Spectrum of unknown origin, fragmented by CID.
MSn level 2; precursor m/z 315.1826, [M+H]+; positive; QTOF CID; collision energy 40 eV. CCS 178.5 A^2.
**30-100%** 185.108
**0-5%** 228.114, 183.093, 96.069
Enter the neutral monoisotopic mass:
314.1743
Composition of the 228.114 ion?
C13H14N3O+
Which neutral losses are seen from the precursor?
C4H9NO (morpholine) to 228.114
Formula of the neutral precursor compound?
C17H22N4O2
Compute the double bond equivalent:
9
Moieties:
urea; benzene ring; morpholine; imidazole
What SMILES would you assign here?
Cn1ccnc1CC(NC(=O)N1CCOCC1)c1ccccc1
